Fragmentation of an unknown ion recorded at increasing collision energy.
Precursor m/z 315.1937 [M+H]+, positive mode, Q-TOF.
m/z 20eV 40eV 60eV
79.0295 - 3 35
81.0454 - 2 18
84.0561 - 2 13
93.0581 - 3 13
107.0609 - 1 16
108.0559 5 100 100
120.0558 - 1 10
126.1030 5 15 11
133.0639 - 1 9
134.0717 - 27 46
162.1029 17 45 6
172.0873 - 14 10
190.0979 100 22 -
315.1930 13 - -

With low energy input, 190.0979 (C10H12N3O+) is the prominent product ion; with high energy input, 108.0559 (C5H6N3+) is.
1. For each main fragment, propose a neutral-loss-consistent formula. 190.0979 C10H12N3O+; 172.0873 C10H10N3+; 162.1029 C9H12N3+; 134.0717 C7H8N3+; 126.1030 C6H12N3+; 108.0559 C5H6N3+; 107.0609 C6H7N2+; 93.0581 C6H7N+
2. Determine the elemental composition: C16H22N6O
3. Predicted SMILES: CCCc1cc(NC(=O)C2CCN(c3cnccn3)CC2)n[nH]1
4. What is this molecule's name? N-(5-propyl-1H-pyrazol-3-yl)-1-(pyrazin-2-yl)piperidine-4-carboxamide
